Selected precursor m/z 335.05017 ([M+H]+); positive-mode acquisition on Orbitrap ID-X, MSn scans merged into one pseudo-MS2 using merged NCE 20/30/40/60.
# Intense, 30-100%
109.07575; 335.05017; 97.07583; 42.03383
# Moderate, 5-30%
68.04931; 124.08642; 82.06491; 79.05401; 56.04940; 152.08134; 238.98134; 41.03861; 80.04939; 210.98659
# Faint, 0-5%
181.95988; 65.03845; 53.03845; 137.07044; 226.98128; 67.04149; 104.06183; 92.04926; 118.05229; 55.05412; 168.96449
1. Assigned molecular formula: C14H15BrN4O
2. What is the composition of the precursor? C14H16BrN4O+
3. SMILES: c1c(C)nn(CC(=O)NN=Cc2cccc(Br)c2)c1C
4. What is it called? N'-(3-bromobenzylidene)-2-(3,5-dimethyl-1H-pyrazol-1-yl)acetohydrazide
